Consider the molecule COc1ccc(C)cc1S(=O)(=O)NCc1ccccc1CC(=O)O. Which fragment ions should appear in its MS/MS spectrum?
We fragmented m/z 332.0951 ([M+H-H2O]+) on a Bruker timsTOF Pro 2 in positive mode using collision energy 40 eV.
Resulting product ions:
77.0371=14 "C6H5+",91.0558=100 "C7H7+"
93.0242=5,93.0704=52 "C7H9+"
99.0800=20,164.1257=9
Ion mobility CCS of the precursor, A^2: 178.2
